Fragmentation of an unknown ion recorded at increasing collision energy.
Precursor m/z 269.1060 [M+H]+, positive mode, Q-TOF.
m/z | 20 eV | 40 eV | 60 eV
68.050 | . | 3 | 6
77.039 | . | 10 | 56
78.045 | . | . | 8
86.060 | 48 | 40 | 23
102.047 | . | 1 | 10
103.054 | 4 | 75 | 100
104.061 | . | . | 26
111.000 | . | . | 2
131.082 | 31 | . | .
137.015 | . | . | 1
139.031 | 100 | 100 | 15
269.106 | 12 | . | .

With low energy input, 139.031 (C8H8Cl+) is the prominent product ion; with high energy input, 103.054 (C8H7+) is.
FRAGMENTS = 139.031 C8H8Cl+, 131.082 C5H11N2O2+, 103.054 C8H7+, 86.060 C4H8NO+, 77.039 C6H5+
FORMULA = C13H17ClN2O2
SMILES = CC(NC(=O)C1CC(O)CN1)c1ccc(Cl)cc1
